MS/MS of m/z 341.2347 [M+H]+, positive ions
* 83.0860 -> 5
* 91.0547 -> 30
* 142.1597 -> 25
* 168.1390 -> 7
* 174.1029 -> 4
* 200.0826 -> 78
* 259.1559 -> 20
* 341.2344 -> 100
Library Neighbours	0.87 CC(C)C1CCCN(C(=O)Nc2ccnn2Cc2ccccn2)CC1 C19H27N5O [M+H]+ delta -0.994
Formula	C20H28N4O
Smiles	c1c(NC(=O)N(CCC)C2CCCCC2)cnn1Cc1ccccc1
Instrument	Bruker timsTOF Pro 2
Collision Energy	20 eV
Ccs	197.0
